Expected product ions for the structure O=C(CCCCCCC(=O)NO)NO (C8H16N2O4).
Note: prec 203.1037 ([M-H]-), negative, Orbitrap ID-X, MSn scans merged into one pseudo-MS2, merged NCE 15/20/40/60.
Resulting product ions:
strong (>30%): 41.9981 111.0813 203.1032
medium (5-30%): 57.0344 83.0500 109.0658 172.0977 173.0816
